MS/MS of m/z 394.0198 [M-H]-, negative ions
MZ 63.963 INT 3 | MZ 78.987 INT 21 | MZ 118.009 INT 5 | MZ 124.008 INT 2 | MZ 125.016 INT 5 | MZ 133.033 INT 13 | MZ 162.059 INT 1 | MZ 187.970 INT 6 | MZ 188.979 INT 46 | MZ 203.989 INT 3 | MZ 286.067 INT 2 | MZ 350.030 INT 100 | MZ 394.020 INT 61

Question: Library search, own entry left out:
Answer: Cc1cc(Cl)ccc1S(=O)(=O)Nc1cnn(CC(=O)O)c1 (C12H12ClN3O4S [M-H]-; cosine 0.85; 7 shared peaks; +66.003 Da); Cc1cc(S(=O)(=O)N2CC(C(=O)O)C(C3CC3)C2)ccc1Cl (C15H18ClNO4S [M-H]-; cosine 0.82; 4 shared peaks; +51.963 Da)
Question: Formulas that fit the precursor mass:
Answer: C11H13N3O11S (0.0 ppm), C14H18ClNO6S2 (+1.7 ppm), C16HF4N9 (-5.1 ppm), C15H8F3N5O3S (-7.4 ppm), C14H8F3N7S2 (+9.1 ppm); 201 CHNOPSFCl formulas within 10 ppm
Question: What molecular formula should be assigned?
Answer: C14H18ClNO6S2
Question: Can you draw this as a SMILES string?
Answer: c1c(S(=O)(=O)N2CCC(CS(C)(=O)=O)C2)cc(Cl)c(C)c1C(=O)O
Question: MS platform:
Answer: Bruker timsTOF Pro 2
Question: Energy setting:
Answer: 20/40/60 eV combined
Question: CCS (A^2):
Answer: 178.2
